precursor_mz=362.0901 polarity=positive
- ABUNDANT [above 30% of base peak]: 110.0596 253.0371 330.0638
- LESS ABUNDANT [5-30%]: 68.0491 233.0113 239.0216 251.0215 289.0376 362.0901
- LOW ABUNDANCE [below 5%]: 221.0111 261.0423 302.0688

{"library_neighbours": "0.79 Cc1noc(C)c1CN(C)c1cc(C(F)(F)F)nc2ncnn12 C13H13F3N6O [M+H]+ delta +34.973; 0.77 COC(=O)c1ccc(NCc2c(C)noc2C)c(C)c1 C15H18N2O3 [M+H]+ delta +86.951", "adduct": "[M+H]+", "formula": "C17H16ClN3O4", "fragments": "330.0638 C16H13ClN3O3+; 253.0371 C11H10ClN2O3+; 251.0215 C11H8ClN2O3+; 239.0216 C10H8ClN2O3+; 110.0596 C6H8NO+", "groups": "ester; methoxy; benzene ring; pyridine; aryl chloride", "smiles": "COC(=O)c1c(NCc2c(C)noc2C)c2cccc(Cl)c2[nH]c1=O", "instrument": "Orbitrap ID-X", "collision_energy": "NCE 20%"}
